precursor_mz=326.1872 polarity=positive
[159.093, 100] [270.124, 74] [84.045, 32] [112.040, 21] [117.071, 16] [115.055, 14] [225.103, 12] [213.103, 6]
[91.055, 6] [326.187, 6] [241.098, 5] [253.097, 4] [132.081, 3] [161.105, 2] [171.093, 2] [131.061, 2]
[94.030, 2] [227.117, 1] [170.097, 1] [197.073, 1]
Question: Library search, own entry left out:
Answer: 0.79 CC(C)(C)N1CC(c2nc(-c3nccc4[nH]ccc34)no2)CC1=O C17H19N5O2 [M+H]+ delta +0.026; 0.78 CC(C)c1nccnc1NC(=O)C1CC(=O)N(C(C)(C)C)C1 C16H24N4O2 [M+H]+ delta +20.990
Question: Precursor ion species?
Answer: [M+H]+
Question: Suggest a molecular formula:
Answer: C19H23N3O2
Question: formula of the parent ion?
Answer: C19H24N3O2+
Question: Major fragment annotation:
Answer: 270.124 C15H16N3O2+, 225.103 C14H13N2O+, 213.103 C13H13N2O+, 159.093 C10H11N2+, 117.071 C9H9+, 115.055 C9H7+, 91.055 C7H7+, 84.045 C4H6NO+
Question: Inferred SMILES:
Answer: CC(C)(C)N1CC(c2nc(-c3ccc4c(c3)CCC4)no2)CC1=O
Question: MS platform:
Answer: Bruker timsTOF Pro 2
Question: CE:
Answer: 20/40/60 eV combined
Question: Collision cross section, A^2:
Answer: 188.3
